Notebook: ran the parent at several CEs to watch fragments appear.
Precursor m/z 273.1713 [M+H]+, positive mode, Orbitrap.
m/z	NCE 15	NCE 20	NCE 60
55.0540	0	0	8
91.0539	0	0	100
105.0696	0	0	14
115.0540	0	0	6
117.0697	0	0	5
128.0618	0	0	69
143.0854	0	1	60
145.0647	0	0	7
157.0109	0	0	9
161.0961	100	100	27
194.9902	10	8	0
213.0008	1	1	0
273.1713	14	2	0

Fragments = 161.0961 C11H13O+; 143.0854 C11H11+; 128.0618 C10H8+
Formula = C15H20N4O
Smiles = CN(Cc1ncn[nH]1)C(=O)c1ccccc1C(C)(C)C
